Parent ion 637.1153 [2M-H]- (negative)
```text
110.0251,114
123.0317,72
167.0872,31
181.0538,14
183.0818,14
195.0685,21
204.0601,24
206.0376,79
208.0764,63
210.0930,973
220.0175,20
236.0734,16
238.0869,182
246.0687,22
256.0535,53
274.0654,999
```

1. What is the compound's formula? C16H14ClNO4
2. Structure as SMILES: O=C(O)c1coc(C(=O)NCC2(c3ccccc3Cl)CC2)c1
3. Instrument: Bruker timsTOF Pro 2
4. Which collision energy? 60 eV
5. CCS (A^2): 249.3
